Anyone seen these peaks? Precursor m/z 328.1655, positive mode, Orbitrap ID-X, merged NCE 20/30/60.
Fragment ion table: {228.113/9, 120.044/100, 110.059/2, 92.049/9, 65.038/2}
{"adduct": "[M+H]+", "neutral_mass": "327.1583", "precursor_ion": "C18H22N3O3+", "fragments": "228.113 C13H14N3O+; 120.044 C7H6NO+; 92.049 C6H6N+", "neutral_losses": "C5H8O2 (C5H8O2 (Boc group as isobutene + CO2)) to 228.113", "formula": "C18H21N3O3", "rdbe": "10", "groups": "amide, aniline nitrogen, carbamate, benzene ring", "smiles": "CC(C)(C)OC(=O)Nc1ccccc1NC(=O)c1ccc(N)cc1"}
